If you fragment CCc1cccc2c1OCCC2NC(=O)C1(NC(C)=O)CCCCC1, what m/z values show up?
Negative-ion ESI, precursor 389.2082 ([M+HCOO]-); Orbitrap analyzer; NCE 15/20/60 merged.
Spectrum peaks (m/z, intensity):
Peak: 41.998 / 6 CNO-
Peak: 44.998 / 53
Peak: 121.065 / 4 C8H9O-
Peak: 141.103 / 12 C7H13N2O-
Peak: 146.061 / 5 C9H8NO-
Peak: 148.076 / 24 C9H10NO-
Peak: 230.154 / 12 C15H20NO-
Peak: 301.192 / 3 C18H25N2O2-
Peak: 343.203 / 100 C20H27N2O3-
